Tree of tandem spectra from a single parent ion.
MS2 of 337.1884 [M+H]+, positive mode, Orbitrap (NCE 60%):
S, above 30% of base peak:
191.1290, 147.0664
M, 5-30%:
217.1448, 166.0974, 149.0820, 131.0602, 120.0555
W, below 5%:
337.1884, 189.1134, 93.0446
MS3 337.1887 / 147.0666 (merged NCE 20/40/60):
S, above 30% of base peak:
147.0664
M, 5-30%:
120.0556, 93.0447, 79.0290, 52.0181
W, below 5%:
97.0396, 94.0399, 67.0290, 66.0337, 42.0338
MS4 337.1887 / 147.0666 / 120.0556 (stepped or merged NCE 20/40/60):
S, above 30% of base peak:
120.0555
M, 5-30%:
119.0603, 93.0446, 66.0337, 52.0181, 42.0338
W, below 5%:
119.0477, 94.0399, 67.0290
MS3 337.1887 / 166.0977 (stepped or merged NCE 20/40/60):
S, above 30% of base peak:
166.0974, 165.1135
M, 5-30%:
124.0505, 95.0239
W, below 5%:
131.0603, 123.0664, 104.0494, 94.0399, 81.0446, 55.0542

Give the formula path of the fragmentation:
C17H21N8+, minus C10H14N4 gives C7H7N4+, minus CHN gives C6H6N3+
formula: C17H20N8
smiles: N#Cc1nccnc1N1CCN(c2nccc(N3CCCC3)n2)CC1
